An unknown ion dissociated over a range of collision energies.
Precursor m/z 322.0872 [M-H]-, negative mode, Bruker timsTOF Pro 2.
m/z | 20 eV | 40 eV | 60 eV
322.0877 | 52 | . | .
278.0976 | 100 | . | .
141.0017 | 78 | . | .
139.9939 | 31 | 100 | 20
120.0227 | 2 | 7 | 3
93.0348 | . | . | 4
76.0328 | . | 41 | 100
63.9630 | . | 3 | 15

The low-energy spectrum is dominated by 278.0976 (C13H16N3O2S-), the high-energy spectrum by 76.0328 (C6H4-).
{"formula": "C14H17N3O4S", "smiles": "n1c(C)c(NS(=O)(=O)c2ccc(C(=O)O)cc2)c(C)n1CC"}
